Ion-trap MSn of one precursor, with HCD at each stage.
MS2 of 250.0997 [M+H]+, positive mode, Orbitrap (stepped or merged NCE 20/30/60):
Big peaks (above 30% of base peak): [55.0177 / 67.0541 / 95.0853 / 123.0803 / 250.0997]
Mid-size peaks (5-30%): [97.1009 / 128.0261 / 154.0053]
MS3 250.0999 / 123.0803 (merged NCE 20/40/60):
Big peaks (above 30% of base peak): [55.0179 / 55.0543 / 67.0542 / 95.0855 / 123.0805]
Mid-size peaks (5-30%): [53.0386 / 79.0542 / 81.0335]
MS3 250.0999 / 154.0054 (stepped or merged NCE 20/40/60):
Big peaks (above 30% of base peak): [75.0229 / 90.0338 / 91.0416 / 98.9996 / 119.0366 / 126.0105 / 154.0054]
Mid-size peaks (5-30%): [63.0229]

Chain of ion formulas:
C14H17ClNO+, minus C6H6ClN gives C8H11O+
C14H17ClNO+, minus C7H12 gives C7H5ClNO+
- Assigned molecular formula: C14H16ClNO
- Translate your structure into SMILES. O=C(Nc1cccc(Cl)c1)C1C2CCCCC21
